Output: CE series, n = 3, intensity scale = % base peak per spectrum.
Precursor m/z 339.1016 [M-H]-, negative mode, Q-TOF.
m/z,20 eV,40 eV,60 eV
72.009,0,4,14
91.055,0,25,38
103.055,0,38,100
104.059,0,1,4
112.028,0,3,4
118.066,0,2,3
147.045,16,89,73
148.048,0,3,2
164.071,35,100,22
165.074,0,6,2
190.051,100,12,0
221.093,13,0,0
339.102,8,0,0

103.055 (C8H7-) becomes the base peak at high energy, while 190.051 (C10H8NO3-) holds that role at low energy.
1. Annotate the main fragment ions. 221.093 C11H13N2O3-; 190.051 C10H8NO3-; 164.071 C9H10NO2-; 147.045 C9H7O2-; 103.055 C8H7-; 91.055 C7H7-; 72.009 C2H2NO2-
2. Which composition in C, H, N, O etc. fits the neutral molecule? C15H20N2O5S
3. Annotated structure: CN(C(=O)NC(Cc1ccccc1)C(=O)O)C1CCS(=O)(=O)C1
